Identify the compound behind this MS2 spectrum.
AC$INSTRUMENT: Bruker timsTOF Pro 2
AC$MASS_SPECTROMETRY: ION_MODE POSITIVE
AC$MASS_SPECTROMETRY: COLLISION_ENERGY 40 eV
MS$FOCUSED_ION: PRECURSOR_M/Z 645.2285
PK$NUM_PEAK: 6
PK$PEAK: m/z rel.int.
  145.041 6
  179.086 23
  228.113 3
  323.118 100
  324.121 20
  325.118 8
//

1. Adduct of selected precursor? [2M+H]+
2. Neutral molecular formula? C14H18N4O3S
3. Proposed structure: CS(=O)(=O)NC1CCCN(C(=O)c2n[nH]c3ccccc23)C1
